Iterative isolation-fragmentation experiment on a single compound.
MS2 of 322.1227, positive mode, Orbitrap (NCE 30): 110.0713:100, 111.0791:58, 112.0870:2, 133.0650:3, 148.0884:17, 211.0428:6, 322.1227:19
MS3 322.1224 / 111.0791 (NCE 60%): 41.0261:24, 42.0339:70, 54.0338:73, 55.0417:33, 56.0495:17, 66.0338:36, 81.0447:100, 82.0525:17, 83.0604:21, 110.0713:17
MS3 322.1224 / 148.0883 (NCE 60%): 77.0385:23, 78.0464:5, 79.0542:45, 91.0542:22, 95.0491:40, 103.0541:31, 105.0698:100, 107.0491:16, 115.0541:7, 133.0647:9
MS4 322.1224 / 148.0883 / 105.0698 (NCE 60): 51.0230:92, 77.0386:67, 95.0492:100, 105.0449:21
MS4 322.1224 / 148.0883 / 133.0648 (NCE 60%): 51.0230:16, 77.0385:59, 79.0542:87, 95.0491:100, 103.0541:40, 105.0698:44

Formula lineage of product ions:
C15H20N3O3S+, minus C10H11O3S gives C5H9N3+
C15H20N3O3S+, minus C5H8N3O2S gives C10H12O+, minus C2H3O gives C8H9+
C15H20N3O3S+, minus C5H8N3O2S gives C10H12O+, minus CH3 gives C9H9O+
- Adduct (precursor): [M+H]+
- Formula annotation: C15H19N3O3S
- Propose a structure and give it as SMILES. CN(c1ccn(C)n1)S(=O)(=O)c1ccc2c(c1)CC(C)(C)O2
